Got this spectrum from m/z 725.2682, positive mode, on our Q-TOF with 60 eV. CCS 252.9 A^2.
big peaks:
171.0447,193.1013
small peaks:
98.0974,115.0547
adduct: [2M+H]+
formula: C18H22N2O4S
smiles: CS(=O)(=O)NCC1CCCCN1C(=O)c1cc2ccccc2cc1O
